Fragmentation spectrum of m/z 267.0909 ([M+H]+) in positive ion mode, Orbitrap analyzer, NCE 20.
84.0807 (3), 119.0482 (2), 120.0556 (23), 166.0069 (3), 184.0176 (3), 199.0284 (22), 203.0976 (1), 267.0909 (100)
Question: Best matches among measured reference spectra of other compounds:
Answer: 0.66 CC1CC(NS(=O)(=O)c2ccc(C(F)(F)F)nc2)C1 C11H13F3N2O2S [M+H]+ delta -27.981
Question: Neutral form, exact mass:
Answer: 266.0837
Question: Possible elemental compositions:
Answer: C11H14N4O2S (-0.5 ppm), C6H15ClN8S (+2.8 ppm), C8H12F2N4O4 (+3.6 ppm); 13 CHNOPSFCl formulas within 5 ppm
Question: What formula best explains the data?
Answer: C11H14N4O2S
Question: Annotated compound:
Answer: N-[(1R,2R)-2-ethylcyclopropyl]imidazo[1,2-b]pyridazine-3-sulfonamide
Question: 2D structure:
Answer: CCC1CC1NS(=O)(=O)c1cnc2cccnn12
